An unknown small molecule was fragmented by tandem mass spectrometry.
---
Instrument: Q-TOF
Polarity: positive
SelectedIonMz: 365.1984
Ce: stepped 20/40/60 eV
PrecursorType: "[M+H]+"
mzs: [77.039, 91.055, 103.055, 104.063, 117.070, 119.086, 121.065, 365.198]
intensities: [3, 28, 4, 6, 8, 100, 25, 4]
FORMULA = C21H24N4O2
GROUPS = amide, methoxy, benzene ring
SMILES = CCc1ccc(Cn2nnc(C(=O)NCc3cccc(OC)c3)c2C)cc1
